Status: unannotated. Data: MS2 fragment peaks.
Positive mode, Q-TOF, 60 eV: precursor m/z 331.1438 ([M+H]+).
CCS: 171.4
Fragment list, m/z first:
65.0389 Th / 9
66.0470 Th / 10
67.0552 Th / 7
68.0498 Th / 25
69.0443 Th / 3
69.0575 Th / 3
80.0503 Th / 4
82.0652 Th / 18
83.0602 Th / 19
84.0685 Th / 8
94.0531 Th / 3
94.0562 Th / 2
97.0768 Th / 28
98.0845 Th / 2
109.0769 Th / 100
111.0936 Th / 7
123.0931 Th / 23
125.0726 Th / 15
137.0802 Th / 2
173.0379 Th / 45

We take [M+H]+, so the intact neutral weighs 331.1438 - 1.0073 = 330.1365 Da.
Of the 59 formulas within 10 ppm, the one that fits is C13H22N4O4S (+1.1 ppm, RDBE 5).
Fragment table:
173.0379 C6H9N2O2S+, loss of C7H14N2O2
109.0769 C6H9N2+, loss of C7H14N2O4S
97.0768 C5H9N2+, loss of C8H14N2O4S
83.0602 C4H7N2+, loss of C9H16N2O4S
68.0498 C4H6N+, loss of C9H17N3O4S
Cleavage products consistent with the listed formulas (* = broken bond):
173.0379 *S(=O)(=O)c1c(C)nn(C)c1C
109.0769 *c1c(C)nn(C)c1C
83.0602 *N1CCN(*)CC1
Solution: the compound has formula C13H22N4O4S and SMILES O(C)CC(=O)N1CCN(S(=O)(=O)c2c(C)nn(C)c2C)CC1.
